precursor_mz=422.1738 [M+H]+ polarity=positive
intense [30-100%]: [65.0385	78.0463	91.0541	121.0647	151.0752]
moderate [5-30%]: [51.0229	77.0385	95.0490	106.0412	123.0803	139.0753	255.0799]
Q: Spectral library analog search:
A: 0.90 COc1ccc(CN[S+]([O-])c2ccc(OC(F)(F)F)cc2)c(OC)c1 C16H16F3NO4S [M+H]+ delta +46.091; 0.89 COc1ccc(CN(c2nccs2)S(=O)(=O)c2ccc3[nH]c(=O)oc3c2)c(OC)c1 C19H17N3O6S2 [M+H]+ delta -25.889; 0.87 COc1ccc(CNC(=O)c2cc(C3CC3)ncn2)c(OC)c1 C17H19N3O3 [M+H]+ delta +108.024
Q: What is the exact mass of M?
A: 421.1671
Q: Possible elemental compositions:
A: C20H27N3O5S (-1.5 ppm), C18H24ClF4N5 (+2.1 ppm), C26H22F3NO (+2.8 ppm), C16H20F5N7O (+3.7 ppm), C11H27ClF2N9O2P (-4.0 ppm); 74 CHNOPSFCl formulas within 5 ppm
Q: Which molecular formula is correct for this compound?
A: C20H27N3O5S
Q: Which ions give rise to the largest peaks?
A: 151.0752 C9H11O2+, 139.0753 C8H11O2+, 123.0803 C8H11O+, 121.0647 C8H9O+, 95.0490 C6H7O+, 91.0541 C7H7+, 78.0463 C6H6+, 77.0385 C6H5+
Q: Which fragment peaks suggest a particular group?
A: 91.0541 = benzyl/tropylium; 77.0385 = phenyl
Q: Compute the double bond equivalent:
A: 9
Q: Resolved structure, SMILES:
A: COc1ccc(OC)c(CNC(=O)c2[nH]c(C)c(S(=O)(=O)N3CCCC3)c2C)c1
Q: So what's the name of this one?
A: N-[(2,5-DIMETHOXYPHENYL)METHYL]-3,5-DIMETHYL-4-(PYRROLIDINE-1-SULFONYL)-1H-PYRROLE-2-CARBOXAMIDE
Q: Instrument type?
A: Orbitrap ID-X, MSn scans merged into one pseudo-MS2
Q: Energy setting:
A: stepped or merged NCE 15/20/30/40/60
